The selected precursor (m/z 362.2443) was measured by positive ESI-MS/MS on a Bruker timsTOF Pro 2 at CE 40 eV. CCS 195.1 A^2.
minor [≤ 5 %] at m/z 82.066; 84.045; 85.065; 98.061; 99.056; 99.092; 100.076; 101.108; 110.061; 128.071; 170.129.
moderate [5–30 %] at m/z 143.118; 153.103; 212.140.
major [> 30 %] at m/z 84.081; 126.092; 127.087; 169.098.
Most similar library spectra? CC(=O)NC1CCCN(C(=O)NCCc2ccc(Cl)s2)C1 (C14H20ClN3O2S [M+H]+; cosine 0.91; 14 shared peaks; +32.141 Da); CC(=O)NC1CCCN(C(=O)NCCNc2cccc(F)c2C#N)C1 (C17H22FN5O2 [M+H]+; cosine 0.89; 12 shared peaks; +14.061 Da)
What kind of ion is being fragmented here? [M+H]+
Neutral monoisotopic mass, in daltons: 361.2365
Which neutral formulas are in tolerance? C20H31N3O3 (+1.3 ppm), C15H32ClN7O (+3.7 ppm), C20H31F4N (-6.2 ppm), C17H35N3O3S (-8.0 ppm), C15H29F2N7O (-8.7 ppm); 20 CHNOPSFCl formulas within 10 ppm
Give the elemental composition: C20H31N3O3
Any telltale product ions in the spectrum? 84.081 = tetrahydropyridinium (piperidine type)
Predicted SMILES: CC(=O)NC1CCCN(C(=O)NCCOc2cccc(C(C)(C)C)c2)C1
State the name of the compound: N-[2-(3-tert-butylphenoxy)ethyl]-3-acetamidopiperidine-1-carboxamide
